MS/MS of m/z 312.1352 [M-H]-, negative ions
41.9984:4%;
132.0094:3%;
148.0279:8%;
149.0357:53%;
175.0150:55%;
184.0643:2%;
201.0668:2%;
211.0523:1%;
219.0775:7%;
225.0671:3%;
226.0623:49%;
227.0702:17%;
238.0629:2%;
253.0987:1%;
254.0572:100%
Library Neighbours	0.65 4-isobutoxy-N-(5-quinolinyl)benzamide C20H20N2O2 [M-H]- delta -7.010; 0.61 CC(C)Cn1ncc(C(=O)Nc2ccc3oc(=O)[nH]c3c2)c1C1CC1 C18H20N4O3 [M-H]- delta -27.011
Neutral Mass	313.1426
Formula	C17H19N3O3
Smiles	c1cc(NC(=O)c2cccnc2)cc(OC)c1NC(=O)C(C)C
Instrument	Orbitrap ID-X
Collision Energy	NCE 60
